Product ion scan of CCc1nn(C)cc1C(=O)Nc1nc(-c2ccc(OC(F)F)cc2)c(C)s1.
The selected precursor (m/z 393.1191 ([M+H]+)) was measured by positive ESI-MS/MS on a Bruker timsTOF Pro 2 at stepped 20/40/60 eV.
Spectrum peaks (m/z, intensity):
m/z 137.0716:100;393.1197:29 "C18H19F2N4O2S+";109.0764:7 "C6H9N2+";82.0290:2.
CCS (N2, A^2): 197.6
